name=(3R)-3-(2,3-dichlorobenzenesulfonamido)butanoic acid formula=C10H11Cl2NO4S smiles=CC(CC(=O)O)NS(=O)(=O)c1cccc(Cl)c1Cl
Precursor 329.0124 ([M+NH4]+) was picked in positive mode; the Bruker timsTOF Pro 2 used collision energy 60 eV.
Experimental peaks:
# mass/charge  I(rel) (%)  Annotation
74.016  27  C6H2+
108.985  93  C6H2Cl+
144.961  100  C6H3Cl2+
172.967  28
